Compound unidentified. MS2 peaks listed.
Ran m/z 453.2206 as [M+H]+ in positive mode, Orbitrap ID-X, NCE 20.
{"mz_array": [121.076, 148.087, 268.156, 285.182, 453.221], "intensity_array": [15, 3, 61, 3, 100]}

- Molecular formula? C24H26F2N6O
- Top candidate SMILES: CC(NC(=O)CCc1ccc(F)c(F)c1)c1cncc(N2CCN(c3ccccn3)CC2)n1
